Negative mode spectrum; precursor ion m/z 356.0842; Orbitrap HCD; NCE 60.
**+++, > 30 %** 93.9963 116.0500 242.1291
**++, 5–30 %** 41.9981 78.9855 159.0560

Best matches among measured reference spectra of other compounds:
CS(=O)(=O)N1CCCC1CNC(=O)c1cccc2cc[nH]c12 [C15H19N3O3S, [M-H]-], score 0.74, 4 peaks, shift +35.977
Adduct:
[M+Cl]-
Molecular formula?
C15H19N3O3S
Key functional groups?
amide; sulfonamide; benzene ring; indole; piperidine
Q: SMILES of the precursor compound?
CS(=O)(=O)N1CCCC(NC(=O)c2cc3ccccc3[nH]2)C1
